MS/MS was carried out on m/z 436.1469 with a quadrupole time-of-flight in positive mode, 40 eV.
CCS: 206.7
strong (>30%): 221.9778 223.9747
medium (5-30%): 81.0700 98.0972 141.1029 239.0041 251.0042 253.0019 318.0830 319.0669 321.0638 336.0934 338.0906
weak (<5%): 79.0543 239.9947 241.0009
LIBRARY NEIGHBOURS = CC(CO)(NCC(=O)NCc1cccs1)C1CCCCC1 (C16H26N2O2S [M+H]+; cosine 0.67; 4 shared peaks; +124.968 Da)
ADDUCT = [M+H]+
NEUTRAL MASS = 435.1383
FORMULA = C21H26ClN3O3S
PRECURSOR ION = C21H27ClN3O3S+
GROUPS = amide, carbamate, benzene ring, pyrrolidine, thiazole, aryl chloride
SMILES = CC1CC(CNC(=O)OC(C)(C)C)CN1C(=O)c1csc(-c2ccc(Cl)cc2)n1
NAME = tert-butyl N-({1-[2-(4-chlorophenyl)-1,3-thiazole-4-carbonyl]-5-methylpyrrolidin-3-yl}methyl)carbamate
